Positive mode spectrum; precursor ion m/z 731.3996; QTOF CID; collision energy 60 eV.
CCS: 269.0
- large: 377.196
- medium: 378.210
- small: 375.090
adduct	[2M+Na]+
formula	C20H26N4O2
